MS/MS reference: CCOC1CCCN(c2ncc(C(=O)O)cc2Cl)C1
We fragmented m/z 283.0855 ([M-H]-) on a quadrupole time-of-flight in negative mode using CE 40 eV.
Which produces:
104.051 : 17%
157.078 : 100%
193.053 : 7%
Collision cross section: 184.7
